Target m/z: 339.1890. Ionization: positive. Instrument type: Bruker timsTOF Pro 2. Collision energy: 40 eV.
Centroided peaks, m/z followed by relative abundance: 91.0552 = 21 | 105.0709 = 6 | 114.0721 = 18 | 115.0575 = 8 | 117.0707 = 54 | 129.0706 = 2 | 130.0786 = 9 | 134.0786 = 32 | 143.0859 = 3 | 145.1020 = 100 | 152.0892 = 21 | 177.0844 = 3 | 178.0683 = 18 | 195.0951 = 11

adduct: [M+H]+
formula: C18H24F2N2O2
groups: alcohol, urea, benzene ring, piperidine
smiles: CC(NC(=O)N1CCC(O)(C(F)F)CC1)c1cccc(C2CC2)c1
name: N-[1-(3-cyclopropylphenyl)ethyl]-4-(difluoromethyl)-4-hydroxypiperidine-1-carboxamide
